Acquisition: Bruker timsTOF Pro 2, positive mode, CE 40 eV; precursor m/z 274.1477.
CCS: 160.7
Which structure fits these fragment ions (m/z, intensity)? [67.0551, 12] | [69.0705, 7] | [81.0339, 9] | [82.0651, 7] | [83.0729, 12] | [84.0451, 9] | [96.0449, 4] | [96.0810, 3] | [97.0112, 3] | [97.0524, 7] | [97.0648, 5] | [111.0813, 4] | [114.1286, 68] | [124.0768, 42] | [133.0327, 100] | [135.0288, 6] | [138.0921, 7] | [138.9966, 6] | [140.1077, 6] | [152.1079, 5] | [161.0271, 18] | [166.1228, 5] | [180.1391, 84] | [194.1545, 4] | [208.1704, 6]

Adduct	[M+H]+
Formula	C13H23NO3S
Smiles	CC(C)CN(C(=O)CC1CCS(=O)(=O)C1)C1CC1
Name	N-cyclopropyl-2-(1,1-dioxo-1lambda6-thiolan-3-yl)-N-(2-methylpropyl)acetamide
